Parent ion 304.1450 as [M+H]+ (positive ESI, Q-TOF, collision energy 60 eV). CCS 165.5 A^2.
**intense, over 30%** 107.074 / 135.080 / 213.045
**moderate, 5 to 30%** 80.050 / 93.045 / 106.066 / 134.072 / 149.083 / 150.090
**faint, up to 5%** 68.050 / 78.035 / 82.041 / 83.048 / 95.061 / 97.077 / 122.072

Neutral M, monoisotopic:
303.1365
Which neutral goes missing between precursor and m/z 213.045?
C4H13NO
Molecular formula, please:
C11H21N5O3S
Annotated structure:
CCN(C)S(=O)(=O)NC1CCCn2nc(COC)nc21
